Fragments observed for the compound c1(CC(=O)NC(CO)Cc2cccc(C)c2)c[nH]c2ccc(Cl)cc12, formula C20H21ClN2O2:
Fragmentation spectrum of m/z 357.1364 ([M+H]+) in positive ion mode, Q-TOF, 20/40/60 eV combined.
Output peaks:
mass:164.027 | ab:100 | id:C9H7ClN+; mass:105.070 | ab:90 | id:C8H9+; mass:166.123 | ab:57 | id:C10H16NO+; mass:131.086 | ab:47 | id:C10H11+; mass:357.137 | ab:31 | id:C20H22ClN2O2+; mass:148.113 | ab:18 | id:C10H14N+; mass:339.126 | ab:15 | id:C20H20ClN2O+
Ion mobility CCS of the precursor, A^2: 178.7
